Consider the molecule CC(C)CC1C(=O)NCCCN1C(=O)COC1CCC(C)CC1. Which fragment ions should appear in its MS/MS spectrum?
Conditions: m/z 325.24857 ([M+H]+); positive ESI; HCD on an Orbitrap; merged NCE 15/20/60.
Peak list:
peak_mz	Abund	Ion
229.15497	1.00	C11H21N2O3+
201.15990	0.62	C10H21N2O2+
116.07087	0.59	C5H10NO2+
55.05431	0.34	C4H7+
88.03946	0.19	C3H6NO2+
325.24875	0.10	C18H33N2O3+
97.10119	0.09	C7H13+
58.06524	0.06	C3H8N+
186.11263	0.05	C9H16NO3+
171.14940	0.04	C9H19N2O+
44.04958	0.04	C2H6N+
211.14448	0.03	C11H19N2O2+
